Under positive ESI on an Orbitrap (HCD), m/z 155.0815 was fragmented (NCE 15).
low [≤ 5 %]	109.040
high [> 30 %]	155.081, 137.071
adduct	[M+H]+
formula	C7H10N2O2
fragments	137.071 C7H9N2O+
rdbe	4
smiles	CCn1nc(C(=O)O)cc1C
